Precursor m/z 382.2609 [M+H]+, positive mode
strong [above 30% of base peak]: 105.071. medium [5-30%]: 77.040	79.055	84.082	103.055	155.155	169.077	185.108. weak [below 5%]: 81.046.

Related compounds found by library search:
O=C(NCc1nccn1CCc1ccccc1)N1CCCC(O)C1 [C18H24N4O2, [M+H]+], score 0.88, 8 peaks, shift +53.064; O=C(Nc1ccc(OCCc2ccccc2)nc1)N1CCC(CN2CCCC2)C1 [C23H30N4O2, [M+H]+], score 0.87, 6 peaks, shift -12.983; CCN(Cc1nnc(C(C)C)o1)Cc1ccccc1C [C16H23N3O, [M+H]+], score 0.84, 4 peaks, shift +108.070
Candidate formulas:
C14H33ClFN9 (+1.2 ppm), C22H31N5O (+2.0 ppm), C18H37ClFN3O2 (-5.8 ppm), C15H36N5O4P (+8.2 ppm), C22H36FNOS (+9.1 ppm); 24 CHNOPSFCl formulas within 10 ppm
What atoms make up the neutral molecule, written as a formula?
C22H31N5O
Annotated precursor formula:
C22H32N5O+
Deduced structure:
O=C(NCc1nccn1CCc1ccccc1)N1CCC(CN2CCCC2)C1
MS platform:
Bruker timsTOF Pro 2
CE:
60 eV
CCS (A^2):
189.9
